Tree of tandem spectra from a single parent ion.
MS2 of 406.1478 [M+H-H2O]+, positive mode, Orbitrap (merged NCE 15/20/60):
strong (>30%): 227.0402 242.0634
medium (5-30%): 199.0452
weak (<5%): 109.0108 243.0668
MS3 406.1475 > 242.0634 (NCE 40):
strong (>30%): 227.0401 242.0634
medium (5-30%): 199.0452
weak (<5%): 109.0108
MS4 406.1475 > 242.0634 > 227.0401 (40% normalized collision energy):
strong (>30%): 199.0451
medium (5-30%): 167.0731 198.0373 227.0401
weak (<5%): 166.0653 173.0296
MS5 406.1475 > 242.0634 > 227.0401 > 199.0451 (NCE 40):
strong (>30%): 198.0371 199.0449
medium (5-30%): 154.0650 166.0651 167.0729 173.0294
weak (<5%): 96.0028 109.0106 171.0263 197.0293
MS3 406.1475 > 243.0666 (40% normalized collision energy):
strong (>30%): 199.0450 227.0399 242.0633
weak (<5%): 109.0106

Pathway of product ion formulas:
C24H24NO3S+ -(C10H12O2)-> C14H12NOS+ -(CH3)-> C13H9NOS+ -(CO)-> C12H9NS+
1. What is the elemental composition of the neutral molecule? C24H25NO4S
2. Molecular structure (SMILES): COc1ccc(C(=O)CC(Sc2ccccc2N)c2ccc(OC)c(OC)c2)cc1
